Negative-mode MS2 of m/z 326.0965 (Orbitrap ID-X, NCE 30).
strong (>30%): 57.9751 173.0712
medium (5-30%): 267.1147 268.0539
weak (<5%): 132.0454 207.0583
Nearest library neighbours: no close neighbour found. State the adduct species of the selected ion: [M-H]-. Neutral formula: C17H17N3O2S. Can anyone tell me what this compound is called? 6-methyl-4-(5-methyl-2-furyl)-N-phenyl-2-thioxo-1,2,3,4-tetrahydro-5-pyrimidinecarboxamide. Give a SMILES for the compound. CC1=C(C(=O)Nc2ccccc2)C(c2ccc(C)o2)NC(=S)N1.
